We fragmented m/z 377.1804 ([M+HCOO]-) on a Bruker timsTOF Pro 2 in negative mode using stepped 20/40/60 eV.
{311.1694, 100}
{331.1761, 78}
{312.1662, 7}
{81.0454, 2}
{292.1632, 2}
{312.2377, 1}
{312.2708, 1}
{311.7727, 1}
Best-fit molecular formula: C15H23F3N4O. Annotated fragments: 331.1761 C15H22F3N4O-, 311.1694 C15H21F2N4O-. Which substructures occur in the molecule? urea, imidazole, trifluoromethyl. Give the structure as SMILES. Cc1nccn1CC(C)CNC(=O)N1CC(C)(CC(F)(F)F)C1. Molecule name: 3-methyl-N-[2-methyl-3-(2-methyl-1H-imidazol-1-yl)propyl]-3-(2,2,2-trifluoroethyl)azetidine-1-carboxamide.
